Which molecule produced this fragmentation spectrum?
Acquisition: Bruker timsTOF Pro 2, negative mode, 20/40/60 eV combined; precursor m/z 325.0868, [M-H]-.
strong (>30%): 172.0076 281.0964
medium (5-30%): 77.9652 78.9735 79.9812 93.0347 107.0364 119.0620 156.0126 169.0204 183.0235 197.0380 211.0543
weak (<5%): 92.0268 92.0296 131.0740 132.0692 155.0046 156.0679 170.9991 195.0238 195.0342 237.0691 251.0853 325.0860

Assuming [M-H]-, subtracting the adduct gives 325.0868 + 1.0073 = 326.0941 Da for the neutral.
Within 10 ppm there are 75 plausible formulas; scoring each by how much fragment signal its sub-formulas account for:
C13H16FN4O3P -1.0 ppm, 96%
C14H18N2O5S +1.3 ppm, 100%
C11H19FN2O6S -2.2 ppm, 96%
C16H15N4O2P +2.5 ppm, 95%
C9H19ClN6O3S +4.0 ppm, 98%
The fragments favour C14H18N2O5S (+1.3 ppm; RDBE 7).
The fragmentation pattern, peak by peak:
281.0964 C13H17N2O3S-, loss of carbon dioxide (CO2)
211.0543 C9H11N2O2S-, loss of C5H6O3
197.0380 C8H9N2O2S-, loss of C6H8O3
183.0235 C7H7N2O2S-, loss of C7H10O3
172.0076 C6H6NO3S-, loss of C8H11NO2
169.0204 C7H7NO2S-, loss of C7H10NO3
93.0347 C6H5O-, loss of C8H12N2O4S
78.9735 HNO2S-, loss of C14H16NO3
77.9652 NO2S-, loss of C14H17NO3
Bond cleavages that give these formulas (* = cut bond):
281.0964 *c1cc(S(N)(=O)=O)ccc1N1CCOC(C2CC2)C1
78.9735 *S(N)(=O)=O
77.9652 *S(N)(=O)=O
Match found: C14H18N2O5S / NS(=O)(=O)c1ccc(N2CCOC(C3CC3)C2)c(C(=O)O)c1
